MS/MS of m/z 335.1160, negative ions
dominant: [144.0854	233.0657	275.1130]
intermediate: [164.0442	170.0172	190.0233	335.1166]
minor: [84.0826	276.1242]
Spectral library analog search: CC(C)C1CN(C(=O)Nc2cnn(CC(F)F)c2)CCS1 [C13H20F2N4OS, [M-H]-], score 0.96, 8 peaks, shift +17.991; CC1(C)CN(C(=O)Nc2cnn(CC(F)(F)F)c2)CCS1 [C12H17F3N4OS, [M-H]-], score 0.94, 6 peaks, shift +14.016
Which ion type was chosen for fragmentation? [M-H]-
Neutral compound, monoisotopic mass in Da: 336.1232
Possible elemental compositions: C13H19F3N4OS (+0.3 ppm), C9H23Cl2FN6O2 (-3.2 ppm), C13H25ClN4S2 (+7.0 ppm), C11H13FN10O2 (+7.7 ppm), C23H16N2O (-8.9 ppm); 65 CHNOPSFCl formulas within 10 ppm
Candidate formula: C13H19F3N4OS
Formula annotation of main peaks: 275.1130 C11H14F3N4O-; 233.0657 C8H8F3N4O-; 190.0233 C6H3F3N3O-; 170.0172 C6H2F2N3O-; 164.0442 C5H5F3N3-; 144.0854 C7H14NS-; 84.0826 C5H10N-
What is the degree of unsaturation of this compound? 5
What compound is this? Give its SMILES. CC(C)C1CN(C(=O)Nc2cnn(CC(F)(F)F)c2)CCS1
MS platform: Bruker timsTOF Pro 2
CE: 20 eV
Collision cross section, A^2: 177.9
